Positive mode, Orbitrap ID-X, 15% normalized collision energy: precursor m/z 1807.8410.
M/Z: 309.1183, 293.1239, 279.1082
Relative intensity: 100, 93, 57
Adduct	[M+H]+
Formula	C82H134O43
Rdbe	16
Class	Lipids and lipid-like molecules / Prenol lipids
Np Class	Terpenoids / Triterpenoids
Smiles	CC1OC(OCC2OC(OC3C(CO)OC(OC4COC(OC5C(O)C(C)OC(OC6C(OC7CCC8(C)C(CCC9(C)C8CC=C8C%10CC(C)(C)CCC%10(C(=O)OC%10OC(COC%11OC(CO)C(OC%12OC(C)C(O)C(O)C%12O)C(O)C%11O)C(O)C(O)C%10O)CCC89C)C7(C)C)OCC(O)C6O)C5O)C(O)C4O)C(O)C3O)C(O)C(O)C2O)C(O)C(O)C1O
Name	Clematichinenoside AR
Reported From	Clematis chinensis
